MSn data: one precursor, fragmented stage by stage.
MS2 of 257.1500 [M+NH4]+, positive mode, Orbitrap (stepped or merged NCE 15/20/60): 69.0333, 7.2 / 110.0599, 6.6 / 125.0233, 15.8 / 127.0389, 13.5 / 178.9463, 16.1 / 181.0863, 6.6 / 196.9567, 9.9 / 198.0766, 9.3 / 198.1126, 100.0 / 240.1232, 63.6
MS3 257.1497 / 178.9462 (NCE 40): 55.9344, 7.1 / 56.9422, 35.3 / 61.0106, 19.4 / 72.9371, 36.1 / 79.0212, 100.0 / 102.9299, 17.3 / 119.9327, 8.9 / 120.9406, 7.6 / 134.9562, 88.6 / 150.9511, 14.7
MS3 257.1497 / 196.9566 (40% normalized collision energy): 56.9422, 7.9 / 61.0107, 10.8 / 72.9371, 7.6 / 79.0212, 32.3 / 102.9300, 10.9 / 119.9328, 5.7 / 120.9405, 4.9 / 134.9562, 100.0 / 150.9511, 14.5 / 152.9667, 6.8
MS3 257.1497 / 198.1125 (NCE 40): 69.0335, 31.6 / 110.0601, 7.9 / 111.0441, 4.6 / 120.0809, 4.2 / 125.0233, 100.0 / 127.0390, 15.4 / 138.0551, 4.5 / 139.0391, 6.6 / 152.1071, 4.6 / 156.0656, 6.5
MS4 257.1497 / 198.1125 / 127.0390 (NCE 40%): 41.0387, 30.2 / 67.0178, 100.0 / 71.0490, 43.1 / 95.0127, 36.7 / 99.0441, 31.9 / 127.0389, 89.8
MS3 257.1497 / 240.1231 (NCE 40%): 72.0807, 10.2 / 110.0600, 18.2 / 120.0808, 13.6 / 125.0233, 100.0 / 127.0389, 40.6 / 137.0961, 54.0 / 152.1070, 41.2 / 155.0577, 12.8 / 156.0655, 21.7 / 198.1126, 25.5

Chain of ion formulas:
C12H21N2O4+, minus C2H5NO gives C10H16NO3+, minus C4H9N gives C6H7O3+
C12H21N2O4+, minus H3N gives C12H18NO4+
{"formula": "C12H17NO4", "np_class": "Polyketides; Cyclic polyketides; 2-pyrone derivatives", "smiles": "CC(=O)NC(c1cc(OC)cc(=O)o1)C(C)C", "name": "Campyrone C"}
